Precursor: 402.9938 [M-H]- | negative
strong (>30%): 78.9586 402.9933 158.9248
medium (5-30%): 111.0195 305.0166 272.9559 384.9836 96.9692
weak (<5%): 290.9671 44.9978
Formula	C9H14N2O12P2
Groups	alcohol; phosphate; pyrimidine
Smiles	O(CC1OC(n2ccc(=O)[nH]c2=O)C(O)C1O)P(=O)(O)OP(=O)(O)O
Name	UDP
Instrument	Orbitrap ID-X
Collision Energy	stepped or merged NCE 20/30/60
